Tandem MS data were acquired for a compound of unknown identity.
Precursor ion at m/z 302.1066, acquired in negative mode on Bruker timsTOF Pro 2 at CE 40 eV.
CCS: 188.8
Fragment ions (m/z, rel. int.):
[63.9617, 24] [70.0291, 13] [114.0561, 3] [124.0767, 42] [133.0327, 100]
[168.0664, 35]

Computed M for [M-H]-: 302.1066 + 1.0073 = 303.1139
Formula: C13H21NO5S, -0.6 ppm, RDBE 4 (one of 37 candidates at 10 ppm).
Working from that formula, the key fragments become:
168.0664 C8H10NO3-, loss of C5H10O2S
133.0327 C5H9O2S-, loss of C8H11NO3
124.0767 C7H10NO-, loss of C6H10O4S
114.0561 C5H8NO2-, loss of C8H12O3S
70.0291 C3H4NO-, loss of C10H16O4S
63.9617 O2S-, loss of C13H20NO3
Bond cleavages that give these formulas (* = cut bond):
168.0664 *CCC(=O)N1CCC(C(=O)O)C1
133.0327 *S(=O)(=O)C1CCCC1
124.0767 *CCC(=O)N1CCC(*)C1
114.0561 *N1CCC(C(=O)O)C1
Conclusion: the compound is O=C(O)C1CCN(C(=O)CCS(=O)(=O)C2CCCC2)C1, formula C13H21NO5S.
